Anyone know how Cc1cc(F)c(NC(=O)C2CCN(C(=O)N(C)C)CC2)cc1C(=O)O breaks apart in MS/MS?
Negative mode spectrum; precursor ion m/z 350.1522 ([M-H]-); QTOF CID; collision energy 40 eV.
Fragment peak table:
moz <- c(103.043, 104.051, 108.046, 110.061, 113.072, 124.057, 131.038, 132.046, 136.040, 181.099, 186.092, 215.120, 286.156)
I <- c(3, 3, 5, 11, 6, 100, 2, 5, 3, 10, 10, 3, 10)
Ion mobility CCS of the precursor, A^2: 187.6
